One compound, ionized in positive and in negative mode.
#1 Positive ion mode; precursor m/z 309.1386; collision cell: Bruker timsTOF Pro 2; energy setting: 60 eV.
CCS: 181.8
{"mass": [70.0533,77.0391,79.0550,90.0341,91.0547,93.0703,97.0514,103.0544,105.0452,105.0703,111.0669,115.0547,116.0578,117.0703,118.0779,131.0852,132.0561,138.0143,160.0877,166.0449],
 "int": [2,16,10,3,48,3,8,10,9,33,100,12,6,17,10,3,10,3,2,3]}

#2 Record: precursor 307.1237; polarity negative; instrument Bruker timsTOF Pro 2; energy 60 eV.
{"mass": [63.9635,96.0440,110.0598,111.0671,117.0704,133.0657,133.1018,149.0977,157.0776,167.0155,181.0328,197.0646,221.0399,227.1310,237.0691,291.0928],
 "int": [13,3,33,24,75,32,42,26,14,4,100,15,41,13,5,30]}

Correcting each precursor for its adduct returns 308.1313 from 309.1386 as [M+H]+, 308.1310 from 307.1237 as [M-H]-.
- Based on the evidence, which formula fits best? C14H20N4O2S
- Peak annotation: from the [M+H]+ precursor, 117.0703 C9H9+, 115.0547 C9H7+, 111.0669 C4H7N4+, 79.0550 C6H7+, 77.0391 C6H5+
- Output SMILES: CCc1n[nH]c(NS(=O)(=O)c2ccc(C(C)(C)C)cc2)n1
- Identified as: 4-tert-butyl-N-(3-ethyl-1H-1,2,4-triazol-5-yl)benzene-1-sulfonamide
